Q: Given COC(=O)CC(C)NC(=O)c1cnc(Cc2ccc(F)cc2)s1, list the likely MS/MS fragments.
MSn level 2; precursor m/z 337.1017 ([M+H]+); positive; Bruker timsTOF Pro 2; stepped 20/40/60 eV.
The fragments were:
over 30%: 337.1023, 98.0066
5 to 30%: 109.0455, 220.0231, 263.0653, 194.0440, 192.0283
up to 5%: 167.0282, 112.0223, 100.0022, 141.0128, 305.0761, 237.0492, 139.0332
Ion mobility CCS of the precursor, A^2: 183.5
